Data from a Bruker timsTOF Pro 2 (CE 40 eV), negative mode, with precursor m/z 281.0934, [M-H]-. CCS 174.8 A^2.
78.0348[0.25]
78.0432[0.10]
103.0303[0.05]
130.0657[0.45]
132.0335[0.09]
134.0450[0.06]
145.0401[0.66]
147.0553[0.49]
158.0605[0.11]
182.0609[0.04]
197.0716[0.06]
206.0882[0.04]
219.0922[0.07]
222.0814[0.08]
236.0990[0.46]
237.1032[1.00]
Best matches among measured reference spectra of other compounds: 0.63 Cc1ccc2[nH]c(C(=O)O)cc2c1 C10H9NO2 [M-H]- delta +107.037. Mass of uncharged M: 282.1004. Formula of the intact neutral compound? C16H14N2O3. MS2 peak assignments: 237.1032 C15H13N2O-, 147.0553 C8H7N2O-, 145.0401 C8H5N2O-, 130.0657 C9H8N-, 78.0348 C5H4N-. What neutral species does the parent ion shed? CO2 (carbon dioxide) to 237.1032. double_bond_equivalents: 11. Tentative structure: O=C(O)c1ccc2c(c1)CN(C(=O)c1cccnc1)CC2.
